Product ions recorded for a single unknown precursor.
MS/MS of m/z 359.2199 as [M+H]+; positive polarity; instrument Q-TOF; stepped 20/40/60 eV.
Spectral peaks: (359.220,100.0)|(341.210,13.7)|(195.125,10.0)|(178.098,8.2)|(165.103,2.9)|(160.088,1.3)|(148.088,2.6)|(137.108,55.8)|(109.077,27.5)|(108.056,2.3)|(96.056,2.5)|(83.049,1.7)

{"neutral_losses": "H2O (water) to 341.210", "formula": "C18H26N6O2", "smiles": "CCn1nc(C)c(CC(=O)NC2CCOCC2Nc2ccncn2)c1C", "name": "2-(1-ethyl-3,5-dimethyl-1H-pyrazol-4-yl)-N-[(3S,4S)-3-[(pyrimidin-4-yl)amino]oxan-4-yl]acetamide"}
